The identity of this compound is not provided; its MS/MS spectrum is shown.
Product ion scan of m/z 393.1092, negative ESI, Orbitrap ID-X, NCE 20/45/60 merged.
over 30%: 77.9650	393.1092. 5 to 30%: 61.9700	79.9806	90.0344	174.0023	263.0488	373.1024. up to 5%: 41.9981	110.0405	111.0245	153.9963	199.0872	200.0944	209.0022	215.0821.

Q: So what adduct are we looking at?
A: [M-H]-
Q: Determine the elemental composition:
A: C19H20F2N2O3S
Q: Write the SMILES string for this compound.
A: NS(=O)(=O)c1cc(C(=O)N2CCCCC2Cc2ccc(F)cc2)ccc1F
